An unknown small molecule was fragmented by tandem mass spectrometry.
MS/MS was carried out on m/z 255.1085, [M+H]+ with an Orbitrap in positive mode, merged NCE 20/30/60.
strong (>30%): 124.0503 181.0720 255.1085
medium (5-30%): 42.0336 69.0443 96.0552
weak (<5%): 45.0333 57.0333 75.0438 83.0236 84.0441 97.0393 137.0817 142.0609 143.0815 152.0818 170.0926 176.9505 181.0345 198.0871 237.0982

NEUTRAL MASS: 254.1015
PRECURSOR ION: C10H15N4O4+
FRAGMENTS: 181.0720 C7H9N4O2+
FORMULA: C10H14N4O4
RDBE: 6
CLASS: Purines and purine derivatives
NP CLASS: Alkaloids > Pseudoalkaloids > Purine alkaloids
GROUPS: alcohol, imidazole, pyrimidine
SMILES: c12ncn(CC(O)CO)c1c(=O)n(C)c(=O)n2C
NAME: dyphylline
REPORTED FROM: Haplophyllum tuberculatum, Haplophyllum patavinum
